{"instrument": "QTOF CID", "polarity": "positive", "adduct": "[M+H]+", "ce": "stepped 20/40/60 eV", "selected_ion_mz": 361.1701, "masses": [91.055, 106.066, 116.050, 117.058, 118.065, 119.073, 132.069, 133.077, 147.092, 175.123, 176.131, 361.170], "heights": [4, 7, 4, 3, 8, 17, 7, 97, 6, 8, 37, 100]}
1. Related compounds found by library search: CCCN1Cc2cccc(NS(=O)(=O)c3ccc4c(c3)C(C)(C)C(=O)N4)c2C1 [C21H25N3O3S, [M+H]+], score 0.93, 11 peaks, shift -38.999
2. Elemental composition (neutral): C18H24N4O2S
3. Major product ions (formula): 176.131 C11H16N2+; 133.077 C8H9N2+; 119.073 C8H9N+
4. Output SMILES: CCCN1Cc2cccc(NS(=O)(=O)c3ccc(N(C)C)nc3)c2C1
